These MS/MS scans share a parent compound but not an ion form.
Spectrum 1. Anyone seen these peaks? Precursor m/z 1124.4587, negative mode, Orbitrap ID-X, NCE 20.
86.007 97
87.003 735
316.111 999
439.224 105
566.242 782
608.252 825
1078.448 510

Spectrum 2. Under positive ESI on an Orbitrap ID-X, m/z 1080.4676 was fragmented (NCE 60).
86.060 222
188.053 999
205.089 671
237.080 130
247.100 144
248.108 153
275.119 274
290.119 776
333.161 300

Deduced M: 1079.4605 from 1124.4587 as [M+HCOO]-; 1079.4603 from 1080.4676 as [M+H]+.
formula	C57H70ClN7O10S
fragments	from the [M+H]+ precursor, 188.053 C11H10NS+, 86.060 C4H8NO+
name	MZP-55
smiles	CC(=O)N1c2ccc(-c3ccc(C(=O)NCCOCCOCCOCCOCC(=O)NC(C(=O)N4CC(O)CC4C(=O)NCc4ccc(-c5scnc5C)cc4)C(C)(C)C)cc3)cc2C(Nc2ccc(Cl)cc2)CC1C
